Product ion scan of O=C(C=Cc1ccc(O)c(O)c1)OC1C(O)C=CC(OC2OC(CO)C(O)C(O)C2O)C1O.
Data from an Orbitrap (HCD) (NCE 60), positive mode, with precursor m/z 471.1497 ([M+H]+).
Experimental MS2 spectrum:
strong (>30%): 135.0441 163.0392
medium (5-30%): 89.0385 111.0439 117.0334 145.0286
weak (<5%): 65.0385 107.0493
